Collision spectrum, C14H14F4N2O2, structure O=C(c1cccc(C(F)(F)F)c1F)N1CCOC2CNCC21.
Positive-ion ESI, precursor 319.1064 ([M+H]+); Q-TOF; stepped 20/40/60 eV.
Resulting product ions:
191.012;100,319.107;97,163.017;43,68.050;7,234.054;5
112.076;4
CCS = 168.3
